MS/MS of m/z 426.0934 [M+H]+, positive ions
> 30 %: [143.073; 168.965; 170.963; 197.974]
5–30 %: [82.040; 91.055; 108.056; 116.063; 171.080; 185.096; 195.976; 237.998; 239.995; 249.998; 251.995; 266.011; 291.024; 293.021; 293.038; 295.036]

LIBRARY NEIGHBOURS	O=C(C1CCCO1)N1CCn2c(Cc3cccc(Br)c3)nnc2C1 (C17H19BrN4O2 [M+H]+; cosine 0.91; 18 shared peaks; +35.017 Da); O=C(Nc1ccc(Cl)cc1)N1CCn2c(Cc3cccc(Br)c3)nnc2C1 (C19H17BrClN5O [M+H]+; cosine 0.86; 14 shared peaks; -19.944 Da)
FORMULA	C20H20BrN5O
PRECURSOR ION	C20H21BrN5O+
FRAGMENTS	293.038 C12H14BrN4+, 249.998 C10H9BrN3+, 237.998 C9H9BrN3+, 168.965 C7H6Br+, 82.040 C3H4N3+
SMILES	Cc1ccccc1NC(=O)N1CCn2c(Cc3cccc(Br)c3)nnc2C1
NAME	3-[(3-bromophenyl)methyl]-N-(2-methylphenyl)-5H,6H,7H,8H-[1,2,4]triazolo[4,3-a]pyrazine-7-carboxamide
INSTRUMENT	Bruker timsTOF Pro 2
COLLISION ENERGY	60 eV
CCS	198.2
